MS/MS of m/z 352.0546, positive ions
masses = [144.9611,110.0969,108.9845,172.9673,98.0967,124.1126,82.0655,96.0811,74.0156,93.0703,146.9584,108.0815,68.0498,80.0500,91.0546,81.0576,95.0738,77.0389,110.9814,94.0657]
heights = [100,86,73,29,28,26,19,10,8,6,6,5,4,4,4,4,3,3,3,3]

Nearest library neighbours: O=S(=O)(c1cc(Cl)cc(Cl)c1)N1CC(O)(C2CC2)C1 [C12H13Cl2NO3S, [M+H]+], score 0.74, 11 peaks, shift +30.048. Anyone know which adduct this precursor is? [M+H]+. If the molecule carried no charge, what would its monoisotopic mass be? 351.0463. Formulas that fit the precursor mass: C12H10ClN7O4 (-2.7 ppm), C14H19Cl2NO3S (+3.0 ppm), C12H9N5O8 (+6.3 ppm); 123 CHNOPSFCl formulas within 10 ppm. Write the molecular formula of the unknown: C14H19Cl2NO3S. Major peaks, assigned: 144.9611 C6H3Cl2+, 110.0969 C7H12N+, 108.9845 C6H2Cl+. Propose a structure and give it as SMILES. CC1CCN(S(=O)(=O)c2cccc(Cl)c2Cl)C(C(C)O)C1. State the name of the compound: 1-[1-(2,3-dichlorobenzenesulfonyl)-4-methylpiperidin-2-yl]ethan-1-ol. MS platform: Bruker timsTOF Pro 2. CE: 60 eV. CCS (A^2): 168.9.
